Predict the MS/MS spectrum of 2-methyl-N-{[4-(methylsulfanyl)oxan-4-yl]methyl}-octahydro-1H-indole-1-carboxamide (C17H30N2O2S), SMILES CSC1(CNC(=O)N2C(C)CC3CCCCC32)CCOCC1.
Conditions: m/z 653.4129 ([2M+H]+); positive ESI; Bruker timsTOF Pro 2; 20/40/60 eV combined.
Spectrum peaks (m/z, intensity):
peaks = [
    (81.0695,58),
    (97.0646,46),
    (123.1172,79),
    (145.0697,52),
    (166.1231,669),
    (183.1503,79),
    (279.2052,133),
    (327.2099,1000)
]
